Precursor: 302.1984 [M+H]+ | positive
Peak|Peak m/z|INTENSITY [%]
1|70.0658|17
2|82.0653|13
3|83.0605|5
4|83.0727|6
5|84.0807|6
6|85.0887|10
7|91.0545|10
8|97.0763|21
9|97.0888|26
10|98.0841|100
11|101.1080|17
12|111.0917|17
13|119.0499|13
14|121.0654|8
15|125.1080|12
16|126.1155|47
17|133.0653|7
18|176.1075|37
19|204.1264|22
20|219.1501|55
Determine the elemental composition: C16H23N5O
Give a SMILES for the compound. Cn1cnnc1CN1CCN(CCOc2ccccc2)CC1
Name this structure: 1-[(4-methyl-4H-1,2,4-triazol-3-yl)methyl]-4-(2-phenoxyethyl)piperazine
Instrument: Bruker timsTOF Pro 2
Which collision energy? 40 eV
CCS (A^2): 171.7
